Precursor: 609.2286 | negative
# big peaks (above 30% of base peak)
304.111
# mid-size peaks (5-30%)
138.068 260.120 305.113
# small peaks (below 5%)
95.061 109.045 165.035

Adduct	[2M-H]-
Neutral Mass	305.1176
Formula	C15H16FN3O3
Fragments	304.111 C15H15FN3O3-; 260.120 C14H15FN3O-; 138.068 C6H8N3O-
Rdbe	9
Smiles	CCn1cc(C(=O)NC(Cc2ccc(F)cc2)C(=O)O)cn1
Instrument	Bruker timsTOF Pro 2
Collision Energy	40 eV
Ccs	233.6
